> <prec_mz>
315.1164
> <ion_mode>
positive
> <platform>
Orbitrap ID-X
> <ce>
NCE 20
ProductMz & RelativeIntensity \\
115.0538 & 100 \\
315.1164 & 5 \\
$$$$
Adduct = [M+H]+
Candidate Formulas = C17H18N2O2S (+0.7 ppm), C12H19ClN6S (+3.4 ppm), C14H16F6O (-4.5 ppm), C11H21Cl2FN4O (+4.7 ppm), C12H18F4N2OS (+4.9 ppm); 26 CHNOPSFCl formulas within 5 ppm
Formula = C17H18N2O2S
Fragments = 115.0538 C9H7+
Smiles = NS(=O)(=O)c1ccc(CCNCC#Cc2ccccc2)cc1
